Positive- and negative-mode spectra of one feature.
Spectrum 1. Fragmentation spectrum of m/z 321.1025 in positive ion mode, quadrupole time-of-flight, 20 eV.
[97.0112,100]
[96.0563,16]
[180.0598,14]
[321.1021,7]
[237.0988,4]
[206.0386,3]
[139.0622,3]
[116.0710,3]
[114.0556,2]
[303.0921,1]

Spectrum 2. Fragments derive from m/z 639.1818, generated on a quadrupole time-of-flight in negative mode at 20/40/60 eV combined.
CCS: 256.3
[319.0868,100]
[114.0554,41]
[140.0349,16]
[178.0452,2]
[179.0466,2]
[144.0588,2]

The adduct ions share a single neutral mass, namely 320.0952 from 321.1025 as [M+H]+, 320.0945 from 639.1818 as [2M-H]-.
Question: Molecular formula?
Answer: C14H16N4O3S
Question: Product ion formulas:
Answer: from the [2M-H]- precursor, 319.0868 C14H15N4O3S-; 140.0349 C6H6NO3-; 114.0554 C5H8NO2-
Question: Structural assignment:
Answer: O=C(Nc1ccnn1Cc1cccs1)NC1CC(C(=O)O)C1
Question: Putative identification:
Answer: (1r,3r)-3-[({1-[(thiophen-2-yl)methyl]-1H-pyrazol-5-yl}carbamoyl)amino]cyclobutane-1-carboxylic acid
